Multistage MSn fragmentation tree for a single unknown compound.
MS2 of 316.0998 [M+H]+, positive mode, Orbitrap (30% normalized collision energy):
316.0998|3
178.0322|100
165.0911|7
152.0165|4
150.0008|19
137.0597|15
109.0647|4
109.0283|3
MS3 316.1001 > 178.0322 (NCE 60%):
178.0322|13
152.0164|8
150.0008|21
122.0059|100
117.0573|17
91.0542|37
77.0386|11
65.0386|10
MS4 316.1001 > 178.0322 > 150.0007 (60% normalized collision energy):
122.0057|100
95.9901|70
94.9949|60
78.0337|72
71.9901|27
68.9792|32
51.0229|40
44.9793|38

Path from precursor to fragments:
C17H18NO3S+ -(C8H10O2)-> C9H8NOS+ -(C2H4)-> C7H4NOS+
1. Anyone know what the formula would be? C17H17NO3S
2. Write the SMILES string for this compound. CCOc1ccc(OCCSc2nc3ccccc3o2)cc1
